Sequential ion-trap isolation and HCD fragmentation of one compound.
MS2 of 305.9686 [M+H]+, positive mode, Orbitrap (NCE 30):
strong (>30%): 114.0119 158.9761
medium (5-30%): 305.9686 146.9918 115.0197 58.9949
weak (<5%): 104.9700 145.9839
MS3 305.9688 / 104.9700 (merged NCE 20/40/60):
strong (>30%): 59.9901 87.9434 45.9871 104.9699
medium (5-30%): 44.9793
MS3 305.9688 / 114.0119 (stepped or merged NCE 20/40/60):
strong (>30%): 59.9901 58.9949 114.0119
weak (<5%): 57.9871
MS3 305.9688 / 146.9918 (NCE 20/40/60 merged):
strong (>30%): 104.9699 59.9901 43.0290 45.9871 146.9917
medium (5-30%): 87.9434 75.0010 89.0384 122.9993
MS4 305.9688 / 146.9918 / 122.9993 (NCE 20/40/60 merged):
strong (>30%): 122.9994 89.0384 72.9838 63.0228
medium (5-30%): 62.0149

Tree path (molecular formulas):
C10H10Cl2N3S2+, minus C7H6Cl2S gives C3H4N3S+
C10H10Cl2N3S2+, minus C7H5Cl2 gives C3H5N3S2+
FORMULA: C10H9Cl2N3S2
SMILES: Nc1nnc(CSCc2ccc(Cl)cc2Cl)s1
